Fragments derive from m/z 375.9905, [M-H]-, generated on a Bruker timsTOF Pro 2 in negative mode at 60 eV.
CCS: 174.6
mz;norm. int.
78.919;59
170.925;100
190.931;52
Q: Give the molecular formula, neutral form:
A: C16H10BrF2N3O
Q: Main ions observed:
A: 190.931 C6H2BrF2-; 170.925 C6HBrF-; 78.919 Br-
Q: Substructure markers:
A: 78.919 = bromide
Q: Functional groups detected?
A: amide; benzene ring; pyrazole; aryl fluoride; aryl bromide
Q: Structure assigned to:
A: 4-bromo-2,6-difluoro-N-(1-phenyl-1H-pyrazol-5-yl)benzamide
Q: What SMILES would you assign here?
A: O=C(Nc1ccnn1-c1ccccc1)c1c(F)cc(Br)cc1F
